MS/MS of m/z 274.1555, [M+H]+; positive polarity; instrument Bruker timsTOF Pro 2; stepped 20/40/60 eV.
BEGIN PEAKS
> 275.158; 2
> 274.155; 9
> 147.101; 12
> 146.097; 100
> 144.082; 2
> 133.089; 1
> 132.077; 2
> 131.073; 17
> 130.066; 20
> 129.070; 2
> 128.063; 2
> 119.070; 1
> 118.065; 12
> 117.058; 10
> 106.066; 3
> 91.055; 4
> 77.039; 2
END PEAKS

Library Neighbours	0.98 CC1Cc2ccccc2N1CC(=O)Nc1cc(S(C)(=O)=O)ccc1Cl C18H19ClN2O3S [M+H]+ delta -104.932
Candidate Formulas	C8H19N9S (-0.7 ppm), C10H22F3N3S (-1.6 ppm), C15H19N3O2 (+1.8 ppm), C10H20ClN7 (+5.0 ppm); 12 CHNOPSFCl formulas within 10 ppm
Formula	C15H19N3O2
Fragments	146.097 C10H12N+, 131.073 C9H9N+, 130.066 C9H8N+, 118.065 C8H8N+, 117.058 C8H7N+
Diagnostic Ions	91.055 = benzyl/tropylium
Smiles	CC1CN(CC(=O)N2CCNC(=O)C2)c2ccccc21
